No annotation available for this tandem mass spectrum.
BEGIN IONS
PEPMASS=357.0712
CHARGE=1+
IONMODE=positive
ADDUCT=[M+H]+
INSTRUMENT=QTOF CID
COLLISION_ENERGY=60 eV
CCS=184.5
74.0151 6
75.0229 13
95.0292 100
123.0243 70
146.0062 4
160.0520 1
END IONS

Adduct [M+H]+ -> M = 357.0712 - 1.0073 = 356.0639 Da
Taking C18H13FN2O3S from the 146 candidates at 10 ppm (+2.3 ppm error, RDBE 13).
Main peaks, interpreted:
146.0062 C8H4NS+, loss of C10H10FNO3
123.0243 C7H4FO+, loss of C11H10N2O2S
95.0292 C6H4F+, loss of C12H10N2O3S
75.0229 C6H3+, loss of C12H11FN2O3S
74.0151 C6H2+, loss of C12H12FN2O3S
Which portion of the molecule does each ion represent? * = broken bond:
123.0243 *C(=O)c1ccc(F)cc1
95.0292 *c1ccc(F)cc1
75.0229 *c1ccc(*)cc1
74.0151 *c1ccc(*)cc1
Result: N-[4-(2,3-dihydro-1,4-benzodioxin-6-yl)-1,3-thiazol-2-yl]-4-fluorobenzamide | C18H13FN2O3S | O=C(Nc1nc(-c2ccc3c(c2)OCCO3)cs1)c1ccc(F)cc1
